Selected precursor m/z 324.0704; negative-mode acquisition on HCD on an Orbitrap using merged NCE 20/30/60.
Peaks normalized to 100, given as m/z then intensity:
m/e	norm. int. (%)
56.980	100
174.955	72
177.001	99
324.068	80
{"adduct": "[M-H]-", "candidate_formulas": "C18H15NO3S (+1.3 ppm), C18H13ClFN3 (-1.6 ppm), C11H9F6N5 (+4.5 ppm); 34 CHNOPSFCl formulas within 5 ppm", "formula": "C18H15NO3S", "smiles": "Cc1ccccc1C(=O)NCc1ccc(C(=O)c2ccco2)s1"}
